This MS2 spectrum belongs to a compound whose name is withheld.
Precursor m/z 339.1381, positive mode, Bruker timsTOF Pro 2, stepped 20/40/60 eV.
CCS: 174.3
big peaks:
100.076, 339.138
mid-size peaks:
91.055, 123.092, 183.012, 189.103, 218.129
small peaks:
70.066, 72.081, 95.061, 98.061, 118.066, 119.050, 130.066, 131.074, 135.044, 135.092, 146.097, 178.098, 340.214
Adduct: [M+H]+
Precursor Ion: C16H23N2O4S+
Fragments: 123.092 C7H11N2+; 100.076 C5H10NO+; 91.055 C7H7+
Diagnostic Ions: 100.076 = methylene-morpholinium, 91.055 = benzyl/tropylium
Formula: C16H22N2O4S
Rdbe: 7
Smiles: O=S(=O)(c1cccc2c1OCC2)N1CC(CN2CCOCC2)C1
